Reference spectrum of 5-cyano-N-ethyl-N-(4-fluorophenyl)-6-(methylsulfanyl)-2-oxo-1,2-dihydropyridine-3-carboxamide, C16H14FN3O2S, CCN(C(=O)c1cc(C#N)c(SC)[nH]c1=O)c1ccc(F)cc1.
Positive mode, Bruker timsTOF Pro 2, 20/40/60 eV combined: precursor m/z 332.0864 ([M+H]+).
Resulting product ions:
strong (>30%): 193.007 [C8H5N2O2S+] 145.004 [C7HN2O2+]
medium (5-30%): 195.004 140.087 [C8H11FN+] 117.009 [C6HN2O+] 89.013 [C5HN2+]
weak (<5%): 332.087 [C16H15FN3O2S+] 125.017 [C5H5N2S+] 112.055 [C6H7FN+] 111.048 110.006 [C5H4NS+]
Collision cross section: 171.6
